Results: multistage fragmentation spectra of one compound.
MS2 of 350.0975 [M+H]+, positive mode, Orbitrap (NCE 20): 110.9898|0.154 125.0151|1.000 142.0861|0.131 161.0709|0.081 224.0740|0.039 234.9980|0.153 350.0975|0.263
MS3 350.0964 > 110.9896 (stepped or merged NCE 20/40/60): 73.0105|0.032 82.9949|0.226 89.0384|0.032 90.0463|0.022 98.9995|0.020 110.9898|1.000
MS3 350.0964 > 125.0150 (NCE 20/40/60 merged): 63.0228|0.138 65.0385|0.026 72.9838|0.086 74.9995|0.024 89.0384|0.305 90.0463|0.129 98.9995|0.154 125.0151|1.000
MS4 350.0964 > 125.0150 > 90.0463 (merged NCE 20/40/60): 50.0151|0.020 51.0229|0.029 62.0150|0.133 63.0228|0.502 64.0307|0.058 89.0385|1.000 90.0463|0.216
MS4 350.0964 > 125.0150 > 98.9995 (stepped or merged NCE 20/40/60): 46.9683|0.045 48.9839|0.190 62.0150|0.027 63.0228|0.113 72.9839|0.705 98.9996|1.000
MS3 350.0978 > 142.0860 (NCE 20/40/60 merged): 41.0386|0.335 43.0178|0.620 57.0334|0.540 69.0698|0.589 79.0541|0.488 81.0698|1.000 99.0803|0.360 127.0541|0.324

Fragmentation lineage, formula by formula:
C18H21ClNO2S+ -(C13H18ClNO)-> C5H3OS+
C18H21ClNO2S+ -(C11H15NO2S)-> C7H6Cl+ -(Cl)-> C7H6+
C18H21ClNO2S+ -(C11H15NO2S)-> C7H6Cl+ -(C2H2)-> C5H4Cl+
C18H21ClNO2S+ -(C11H9ClS)-> C7H12NO2+
FORMULA: C18H20ClNO2S
SMILES: O=C(c1ccsc1)N1CCC(COCc2ccc(Cl)cc2)CC1
